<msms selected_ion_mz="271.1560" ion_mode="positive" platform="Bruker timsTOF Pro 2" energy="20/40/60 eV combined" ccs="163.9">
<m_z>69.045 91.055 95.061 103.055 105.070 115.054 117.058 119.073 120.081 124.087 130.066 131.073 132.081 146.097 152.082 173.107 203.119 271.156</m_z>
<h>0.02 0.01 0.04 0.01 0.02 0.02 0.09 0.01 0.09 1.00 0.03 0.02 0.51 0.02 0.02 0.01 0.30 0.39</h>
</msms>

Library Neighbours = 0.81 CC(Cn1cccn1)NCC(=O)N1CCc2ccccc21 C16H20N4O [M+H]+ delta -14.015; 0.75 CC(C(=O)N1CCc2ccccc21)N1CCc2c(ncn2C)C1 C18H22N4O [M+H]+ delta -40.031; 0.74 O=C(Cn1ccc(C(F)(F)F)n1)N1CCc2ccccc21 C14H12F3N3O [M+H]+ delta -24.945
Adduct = [M+H]+
Neutral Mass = 270.1481
Formula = C15H18N4O
Fragments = 203.119 C12H15N2O+, 132.081 C9H10N+, 124.087 C6H10N3+, 120.081 C8H10N+, 117.058 C8H7N+, 95.061 C5H7N2+
Smiles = O=C(CNCCn1cccn1)N1CCc2ccccc21
